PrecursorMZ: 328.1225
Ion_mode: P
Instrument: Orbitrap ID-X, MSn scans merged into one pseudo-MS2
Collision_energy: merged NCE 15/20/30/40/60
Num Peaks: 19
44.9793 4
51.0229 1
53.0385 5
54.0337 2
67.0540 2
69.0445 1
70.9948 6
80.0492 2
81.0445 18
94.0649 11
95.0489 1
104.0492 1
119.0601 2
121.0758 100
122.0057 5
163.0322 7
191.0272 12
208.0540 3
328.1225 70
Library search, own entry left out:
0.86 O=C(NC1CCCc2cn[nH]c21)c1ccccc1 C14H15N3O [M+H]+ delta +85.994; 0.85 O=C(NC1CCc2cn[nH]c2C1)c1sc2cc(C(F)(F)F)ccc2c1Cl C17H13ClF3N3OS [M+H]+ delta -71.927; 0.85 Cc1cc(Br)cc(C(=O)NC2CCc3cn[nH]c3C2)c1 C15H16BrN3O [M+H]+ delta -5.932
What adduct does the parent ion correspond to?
[M+H]+
Top-ranked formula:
C16H17N5OS
Elemental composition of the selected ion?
C16H18N5OS+
Detected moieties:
amide; pyrazole; thiazole
Best-matching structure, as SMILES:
Cc1nc(-n2cccc2)sc1C(=O)NC1CCn2nccc2C1
